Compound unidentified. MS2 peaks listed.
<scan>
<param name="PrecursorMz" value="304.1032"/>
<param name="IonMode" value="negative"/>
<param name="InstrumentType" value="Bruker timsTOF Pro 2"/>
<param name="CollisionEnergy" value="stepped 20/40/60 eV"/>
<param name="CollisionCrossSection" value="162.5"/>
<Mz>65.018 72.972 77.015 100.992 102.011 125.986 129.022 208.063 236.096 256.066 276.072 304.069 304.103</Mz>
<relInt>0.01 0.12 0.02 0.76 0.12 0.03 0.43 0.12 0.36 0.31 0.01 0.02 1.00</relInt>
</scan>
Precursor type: [M-H]-. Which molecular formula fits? C13H18ClF2N3O. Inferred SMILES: C1CCCC(NC(=O)c2c(Cl)cnn2CC)(C(F)F)C1.
